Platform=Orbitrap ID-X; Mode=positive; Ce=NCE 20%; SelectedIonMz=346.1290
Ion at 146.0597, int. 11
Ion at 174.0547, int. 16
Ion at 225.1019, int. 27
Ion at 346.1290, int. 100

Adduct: [M+H]+
Candidate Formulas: C11H19N7O4S (-0.6 ppm), C11H25ClN3O5P (-0.9 ppm), C15H20FNO7 (-1.9 ppm), C19H15N5O2 (-2.5 ppm); 30 CHNOPSFCl formulas within 5 ppm
Formula: C19H15N5O2
Precursor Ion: C19H16N5O2+
Rdbe: 15
Groups: amide, nitrile, benzene ring, pyridine, pyrrolidine
Smiles: N#Cc1nccnc1OC1CCN(C(=O)c2nccc3ccccc23)C1
